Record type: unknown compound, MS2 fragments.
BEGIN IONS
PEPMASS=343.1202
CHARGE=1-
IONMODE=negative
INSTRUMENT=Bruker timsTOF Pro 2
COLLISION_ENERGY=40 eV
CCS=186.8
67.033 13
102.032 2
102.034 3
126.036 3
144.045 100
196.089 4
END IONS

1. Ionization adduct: [M-H]-
2. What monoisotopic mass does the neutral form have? 344.1273
3. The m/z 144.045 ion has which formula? C9H6NO-
4. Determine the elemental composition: C20H16N4O2
5. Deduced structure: O=C(Nc1ccccc1Cn1cccn1)c1cc(-c2ccccc2)on1
6. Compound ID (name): 5-phenyl-N-{2-[(1H-pyrazol-1-yl)methyl]phenyl}-1,2-oxazole-3-carboxamide
